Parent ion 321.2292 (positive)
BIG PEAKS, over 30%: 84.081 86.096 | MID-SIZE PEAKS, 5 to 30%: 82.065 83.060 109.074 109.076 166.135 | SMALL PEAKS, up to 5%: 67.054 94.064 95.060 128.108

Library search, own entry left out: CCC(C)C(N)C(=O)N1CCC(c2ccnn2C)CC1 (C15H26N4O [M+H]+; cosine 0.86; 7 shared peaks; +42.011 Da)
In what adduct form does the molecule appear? [M+H]+
MolecularFormula: C17H28N4O2
Calculated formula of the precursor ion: C17H29N4O2+
Major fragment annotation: 166.135 C9H16N3+; 109.076 C6H9N2+; 86.096 C5H12N+; 84.081 C5H10N+; 83.060 C4H7N2+
Identify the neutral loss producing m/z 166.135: C8H13NO2
Diagnostic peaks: 86.096 = leucine/isoleucine immonium; 84.081 = tetrahydropyridinium (piperidine type)
Predicted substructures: amide, piperidine, pyrazole
Proposed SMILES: CC(=O)NC(CC(C)C)C(=O)N1CCC(c2c[nH]nc2C)CC1
Best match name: N-[(2S)-4-methyl-1-[4-(3-methyl-1H-pyrazol-4-yl)piperidin-1-yl]-1-oxopentan-2-yl]acetamide
Instrument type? Bruker timsTOF Pro 2
Collision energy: 60 eV
Collision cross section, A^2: 182.9
